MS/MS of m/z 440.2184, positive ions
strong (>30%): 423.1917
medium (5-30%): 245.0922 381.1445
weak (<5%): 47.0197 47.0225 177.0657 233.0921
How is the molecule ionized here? [M+NH4]+
Which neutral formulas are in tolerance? C24H26N2O5 (+1.0 ppm), C12H33Cl2N8O2P (+1.1 ppm), C21H33ClF2O2S (-2.9 ppm); 74 CHNOPSFCl formulas within 5 ppm
Chemical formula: C24H26N2O5
Fragment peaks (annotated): 423.1917 C24H27N2O5+; 381.1445 C21H21N2O5+; 245.0922 C13H13N2O3+; 233.0921 C12H13N2O3+; 177.0657 C9H9N2O2+
Double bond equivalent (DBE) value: 13
Identify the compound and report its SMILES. COc1ccc(NC(=O)c2ccco2)cc1NC(=O)COc1cc(C)ccc1C(C)C
Instrument: Orbitrap ID-X
CE: 15% (normalized)
